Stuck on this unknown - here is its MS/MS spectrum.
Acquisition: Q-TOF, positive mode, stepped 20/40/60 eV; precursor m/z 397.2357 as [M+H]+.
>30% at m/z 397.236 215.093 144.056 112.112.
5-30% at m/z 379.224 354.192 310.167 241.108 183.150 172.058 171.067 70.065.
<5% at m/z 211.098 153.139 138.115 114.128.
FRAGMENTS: 310.167 C17H20N5O+; 241.108 C13H13N4O+; 215.093 C11H11N4O+; 183.150 C10H19N2O+; 171.067 C9H7N4+; 144.056 C8H6N3+; 112.112 C7H14N+; 70.065 C4H8N+
FORMULA: C21H28N6O2
SMILES: CC(C)N1CCCC(N2CCN(C(=O)c3cc(-n4cccn4)ccn3)CC2)C1=O
